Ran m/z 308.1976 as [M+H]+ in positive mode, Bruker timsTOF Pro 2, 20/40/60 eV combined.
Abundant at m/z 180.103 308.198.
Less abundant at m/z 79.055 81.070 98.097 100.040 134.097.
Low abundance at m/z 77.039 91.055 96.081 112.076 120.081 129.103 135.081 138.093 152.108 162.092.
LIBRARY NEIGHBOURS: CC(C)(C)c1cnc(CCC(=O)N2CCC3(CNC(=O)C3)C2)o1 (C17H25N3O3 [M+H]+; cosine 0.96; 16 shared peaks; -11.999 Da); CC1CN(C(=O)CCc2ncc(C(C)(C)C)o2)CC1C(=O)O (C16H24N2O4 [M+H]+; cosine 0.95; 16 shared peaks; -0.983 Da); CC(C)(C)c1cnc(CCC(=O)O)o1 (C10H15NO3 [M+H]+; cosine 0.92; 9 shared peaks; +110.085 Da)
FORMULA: C16H25N3O3
SMILES: CC1CN(C(=O)CCc2ncc(C(C)(C)C)o2)CC1C(N)=O
